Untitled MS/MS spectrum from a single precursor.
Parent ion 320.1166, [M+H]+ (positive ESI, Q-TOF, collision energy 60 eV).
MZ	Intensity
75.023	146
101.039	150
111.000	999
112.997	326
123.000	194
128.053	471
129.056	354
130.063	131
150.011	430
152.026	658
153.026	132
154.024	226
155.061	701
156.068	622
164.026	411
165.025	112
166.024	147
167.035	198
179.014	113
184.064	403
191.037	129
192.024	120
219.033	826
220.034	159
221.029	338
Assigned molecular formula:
C16H18ClN3O2
Please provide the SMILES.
Cc1c(C(=O)NCC2CCOC2)cnn1-c1cccc(Cl)c1
